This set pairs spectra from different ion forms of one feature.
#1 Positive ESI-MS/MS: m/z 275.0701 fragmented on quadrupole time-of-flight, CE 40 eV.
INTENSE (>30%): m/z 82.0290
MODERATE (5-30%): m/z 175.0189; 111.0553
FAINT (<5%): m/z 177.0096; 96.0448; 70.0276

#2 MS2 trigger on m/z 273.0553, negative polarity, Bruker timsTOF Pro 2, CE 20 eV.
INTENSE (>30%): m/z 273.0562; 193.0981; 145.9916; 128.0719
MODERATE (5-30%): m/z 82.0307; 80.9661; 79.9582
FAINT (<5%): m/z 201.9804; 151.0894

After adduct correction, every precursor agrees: 274.0628 from 275.0701 as [M+H]+, 274.0626 from 273.0553 as [M-H]-.
1. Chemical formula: C10H14N2O5S
2. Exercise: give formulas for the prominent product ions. from the [M+H]+ precursor, 175.0189 C5H7N2O3S+; 82.0290 C4H4NO+
3. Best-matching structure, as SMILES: O=C(O)CN(C1CCC1)S(=O)(=O)Cc1ccon1
